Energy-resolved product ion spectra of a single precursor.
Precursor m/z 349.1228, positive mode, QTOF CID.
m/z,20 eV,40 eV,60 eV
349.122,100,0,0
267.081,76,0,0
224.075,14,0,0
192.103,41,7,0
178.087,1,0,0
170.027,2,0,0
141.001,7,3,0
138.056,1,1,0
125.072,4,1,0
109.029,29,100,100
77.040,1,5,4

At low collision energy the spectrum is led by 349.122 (C17H21N2O4S+); at high energy, 109.029 (C6H5O2+) takes over.
1. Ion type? [M+H]+
2. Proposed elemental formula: C17H20N2O4S
3. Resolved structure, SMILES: Cc1ccc(C(=O)N2CCCC(NS(=O)(=O)c3ccccc3)C2)o1
